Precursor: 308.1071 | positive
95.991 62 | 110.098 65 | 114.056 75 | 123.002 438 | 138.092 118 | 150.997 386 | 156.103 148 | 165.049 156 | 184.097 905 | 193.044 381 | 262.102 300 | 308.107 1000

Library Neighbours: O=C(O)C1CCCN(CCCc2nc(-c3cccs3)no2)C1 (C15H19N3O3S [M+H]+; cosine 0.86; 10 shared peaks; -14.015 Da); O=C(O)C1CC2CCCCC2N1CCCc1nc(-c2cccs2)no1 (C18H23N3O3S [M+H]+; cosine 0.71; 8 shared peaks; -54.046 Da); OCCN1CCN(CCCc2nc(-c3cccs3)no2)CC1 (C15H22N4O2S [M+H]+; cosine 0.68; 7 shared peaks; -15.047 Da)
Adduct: [M+H]+
Neutral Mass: 307.0991
Formula: C14H17N3O3S
Precursor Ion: C14H18N3O3S+
Smiles: O=C(O)C1CCCN1CCCc1nc(-c2cccs2)no1
Instrument: Bruker timsTOF Pro 2
Collision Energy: 20/40/60 eV combined
Ccs: 164.9
